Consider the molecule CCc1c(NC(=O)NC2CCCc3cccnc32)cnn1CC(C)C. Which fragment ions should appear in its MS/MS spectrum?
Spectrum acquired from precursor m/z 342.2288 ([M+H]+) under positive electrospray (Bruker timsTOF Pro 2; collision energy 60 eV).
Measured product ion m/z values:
LARGE at m/z 117.0579 / 132.0814.
MEDIUM at m/z 130.0658.
SMALL at m/z 115.0548 / 138.0670.
